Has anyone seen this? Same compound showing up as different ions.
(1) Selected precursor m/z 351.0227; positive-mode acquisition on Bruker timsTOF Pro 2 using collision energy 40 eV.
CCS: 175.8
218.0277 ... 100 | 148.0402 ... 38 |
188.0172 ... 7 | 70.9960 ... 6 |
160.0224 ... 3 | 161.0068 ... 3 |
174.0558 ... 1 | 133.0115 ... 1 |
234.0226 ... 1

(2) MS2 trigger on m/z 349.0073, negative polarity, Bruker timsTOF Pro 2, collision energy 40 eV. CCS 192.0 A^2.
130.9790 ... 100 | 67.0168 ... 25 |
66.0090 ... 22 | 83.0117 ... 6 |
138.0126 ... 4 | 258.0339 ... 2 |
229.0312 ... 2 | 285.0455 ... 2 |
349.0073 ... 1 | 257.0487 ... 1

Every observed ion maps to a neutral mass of 350.0154 from 351.0227 as [M+H]+, 350.0146 from 349.0073 as [M-H]-.
What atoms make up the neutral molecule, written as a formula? C13H10N4O4S2
Which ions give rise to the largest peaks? from the [M-H]- precursor, 66.0090 C2N3-
Any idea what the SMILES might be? O=S(=O)(Cc1csc(-c2ccc3c(c2)OCO3)n1)c1nnc[nH]1
